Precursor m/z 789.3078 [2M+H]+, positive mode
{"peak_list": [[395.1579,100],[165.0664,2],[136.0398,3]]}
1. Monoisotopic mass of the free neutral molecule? 394.1504
2. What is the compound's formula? C20H21F3N2O3
3. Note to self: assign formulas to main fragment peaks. 395.1579 C20H22F3N2O3+
4. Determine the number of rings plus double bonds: 10
5. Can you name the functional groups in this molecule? amide, benzene ring, pyrrolidine, trifluoromethyl
6. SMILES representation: CC1(Cc2ccc(OC(F)(F)F)cc2)CCCN1C(=O)c1ncoc1C1CC1
7. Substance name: 5-cyclopropyl-4-(2-methyl-2-{[4-(trifluoromethoxy)phenyl]methyl}pyrrolidine-1-carbonyl)-1,3-oxazole
8. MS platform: Bruker timsTOF Pro 2
9. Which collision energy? 40 eV
10. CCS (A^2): 264.3
